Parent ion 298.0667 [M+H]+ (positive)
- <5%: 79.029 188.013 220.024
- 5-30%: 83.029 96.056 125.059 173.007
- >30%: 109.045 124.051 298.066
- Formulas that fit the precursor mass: C8H11F3N5O2P (-2.8 ppm), C12H12FN3O3S (+3.6 ppm), C12H15N3O2S2 (-3.9 ppm), C10H14F3N3S2 (+4.4 ppm), C7H12F5N3O2S (+8.0 ppm); 57 CHNOPSFCl formulas within 10 ppm
- What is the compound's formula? C12H12FN3O3S
- Any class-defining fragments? 109.045 = fluorobenzyl
- Suggested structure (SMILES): COc1ccc(NS(=O)(=O)c2ccc(F)cc2C)nn1
- Instrument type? Bruker timsTOF Pro 2
- Which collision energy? 20/40/60 eV combined
- Collision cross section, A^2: 162.4
